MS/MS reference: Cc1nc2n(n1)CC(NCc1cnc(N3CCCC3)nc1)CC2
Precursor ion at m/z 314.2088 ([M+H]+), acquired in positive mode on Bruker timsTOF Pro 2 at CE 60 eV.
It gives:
80.049;0.11
81.045;0.04
93.045;0.07
106.065;0.03
107.061;0.38
108.057;0.16
118.065;0.04
119.061;0.04
120.056;0.08
121.064;0.09
133.076;0.10
134.072;0.51
135.092;0.15
145.077;0.04
161.095;0.03
162.103;1.00
CCS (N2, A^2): 171.8
